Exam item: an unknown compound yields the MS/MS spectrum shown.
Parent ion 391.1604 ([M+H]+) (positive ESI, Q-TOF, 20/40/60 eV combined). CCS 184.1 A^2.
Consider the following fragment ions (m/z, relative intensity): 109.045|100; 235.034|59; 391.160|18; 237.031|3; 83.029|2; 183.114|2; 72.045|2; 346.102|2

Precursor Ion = C19H24FN4O2S+
Fragments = 235.034 C11H8FN2OS+; 109.045 C7H6F+
Formula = C19H23FN4O2S
Rdbe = 10
Name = N4-{3-[(2-fluorophenyl)methyl]-2,3-dihydro-1,3-thiazol-2-ylidene}-N1,N1-dimethylpiperidine-1,4-dicarboxamide
Smiles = c1csc(=NC(=O)C2CCN(C(=O)N(C)C)CC2)n1Cc1ccccc1F
